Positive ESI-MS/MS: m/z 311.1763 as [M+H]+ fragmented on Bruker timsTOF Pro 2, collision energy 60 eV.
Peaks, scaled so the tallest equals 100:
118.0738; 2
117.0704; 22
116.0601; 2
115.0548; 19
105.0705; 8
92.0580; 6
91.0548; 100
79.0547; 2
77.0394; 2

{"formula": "C19H22N2O2", "smiles": "O=C(NC(CO)Cc1ccccc1)NC1Cc2ccccc2C1"}
